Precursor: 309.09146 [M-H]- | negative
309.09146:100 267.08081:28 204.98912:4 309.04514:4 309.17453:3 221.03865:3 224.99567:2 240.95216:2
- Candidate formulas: C14H18N2O4S (0.0 ppm), C14H15F5O2 (-1.6 ppm), C22H14O2 (-2.1 ppm), C6H18Cl2F2N8 (-3.9 ppm); 27 CHNOPSFCl formulas within 5 ppm
- Candidate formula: C14H18N2O4S
- Write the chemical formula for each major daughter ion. 267.08081 C12H15N2O3S-
- Structure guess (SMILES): COC(=O)c1csc(NC(=O)C2(C)CCN(C(C)=O)C2)c1
- Instrument: Orbitrap ID-X
- Which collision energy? NCE 20%
